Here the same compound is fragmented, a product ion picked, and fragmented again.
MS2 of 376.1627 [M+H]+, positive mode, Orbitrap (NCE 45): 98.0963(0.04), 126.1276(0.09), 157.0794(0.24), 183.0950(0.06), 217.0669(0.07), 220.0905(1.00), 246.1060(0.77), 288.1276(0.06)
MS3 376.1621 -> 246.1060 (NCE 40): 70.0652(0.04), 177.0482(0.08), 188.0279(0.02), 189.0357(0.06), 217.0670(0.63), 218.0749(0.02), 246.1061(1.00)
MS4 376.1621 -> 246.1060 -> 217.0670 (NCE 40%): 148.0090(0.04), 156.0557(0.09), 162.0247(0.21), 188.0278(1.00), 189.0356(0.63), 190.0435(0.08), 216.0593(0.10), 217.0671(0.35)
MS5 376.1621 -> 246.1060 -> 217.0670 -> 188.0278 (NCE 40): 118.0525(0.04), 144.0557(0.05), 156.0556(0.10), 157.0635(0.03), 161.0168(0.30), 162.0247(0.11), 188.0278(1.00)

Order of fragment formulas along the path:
C18H26N5S2+ -(C5H10N2S)-> C13H16N3S+ -(C2H5)-> C11H11N3S+ -(C2H5)-> C9H6N3S+
1. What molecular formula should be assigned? C18H25N5S2
2. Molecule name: MI 2
3. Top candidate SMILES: CCCc1cc2c(N3CCN(C4=NCC(C)(C)S4)CC3)ncnc2s1
